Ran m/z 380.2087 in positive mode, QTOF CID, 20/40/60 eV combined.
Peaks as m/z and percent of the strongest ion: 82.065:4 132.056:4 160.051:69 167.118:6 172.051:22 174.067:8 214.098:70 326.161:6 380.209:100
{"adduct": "[M+H]+", "neutral_mass": "379.2008", "precursor_ion": "C21H26N5O2+", "fragments": "326.161 C17H20N5O2+, 214.098 C12H12N3O+, 174.067 C9H8N3O+, 172.051 C9H6N3O+, 160.051 C8H6N3O+", "formula": "C21H25N5O2", "rdbe": "12", "groups": "amide; secondary amine; benzene ring; piperidine; imidazole", "smiles": "c1(C(=O)Nc2nc3ccccc3n2CC2CC2)cc(CC2CCNCC2)on1"}
